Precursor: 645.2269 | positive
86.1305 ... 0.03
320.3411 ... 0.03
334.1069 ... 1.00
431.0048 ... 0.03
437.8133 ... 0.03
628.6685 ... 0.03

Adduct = [2M+Na]+
Formula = C16H14FN5O
Rdbe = 12
Instrument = Bruker timsTOF Pro 2
Collision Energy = 40 eV
Ccs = 245.5
